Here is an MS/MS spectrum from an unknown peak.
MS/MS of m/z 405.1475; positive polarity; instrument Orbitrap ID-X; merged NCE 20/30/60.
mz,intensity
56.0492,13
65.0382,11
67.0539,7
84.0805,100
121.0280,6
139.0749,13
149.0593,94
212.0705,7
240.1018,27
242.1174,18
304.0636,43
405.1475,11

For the [M+H]+ case the neutral comes to 405.1475 - 1.0073 = 404.1402 Da.
Taking C20H24N2O5S from the 83 candidates at 5 ppm (-0.9 ppm error, RDBE 10).
Fragment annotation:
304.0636 C15H14NO4S+, loss of C5H11NO
242.1174 C15H16NO2+, loss of C5H9NO3S
240.1018 C15H14NO2+, loss of C5H11NO3S
149.0593 C9H9O2+, loss of C11H16N2O3S
84.0805 C5H10N+, loss of C15H15NO5S
Parts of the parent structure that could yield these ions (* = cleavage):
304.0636 *S(=O)(=O)c1ccc(NC(=O)c2cccc(OCC)c2)cc1
242.1174 *c1ccc(NC(=O)c2cccc(OCC)c2)cc1
240.1018 *c1ccc(NC(=O)c2cccc(OCC)c2)cc1
149.0593 *C(=O)c1cccc(OCC)c1
Identification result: 3-ethoxy-N-(4-{[(tetrahydro-2-furanylmethyl)amino]sulfonyl}phenyl)benzamide (C20H24N2O5S) with SMILES CCOc1cccc(C(=O)Nc2ccc(S(=O)(=O)NCC3CCCO3)cc2)c1.
